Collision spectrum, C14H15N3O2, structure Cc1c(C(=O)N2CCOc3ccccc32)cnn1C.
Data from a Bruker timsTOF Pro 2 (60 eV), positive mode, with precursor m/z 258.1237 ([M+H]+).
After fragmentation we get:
77.0396 : 74 = C6H5+; 79.0550 : 44 = C6H7+; 82.0296 : 53; 93.0340 : 14 = C6H5O+; 95.0613 : 26 = C5H7N2+; 96.0681 : 16 = C5H8N2+; 106.0658 : 50 = C7H8N+; 107.0492 : 14 = C7H7O+; 116.0508 : 8 = C8H6N+; 120.0451 : 28 = C7H6NO+; 123.0562 : 100 = C6H7N2O+; 134.0608 : 16 = C8H8NO+
